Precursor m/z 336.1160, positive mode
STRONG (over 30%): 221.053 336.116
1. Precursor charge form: [M+H]+
2. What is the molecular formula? C16H15F2N3O3
3. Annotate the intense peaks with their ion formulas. 221.053 C11H7F2N2O+
4. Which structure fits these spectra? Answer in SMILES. Cn1cc(C(=O)N2CCC(C(=O)O)C2)c(-c2ccc(F)cc2F)n1
5. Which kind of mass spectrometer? Bruker timsTOF Pro 2
6. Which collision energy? 20 eV
7. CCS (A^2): 173.2
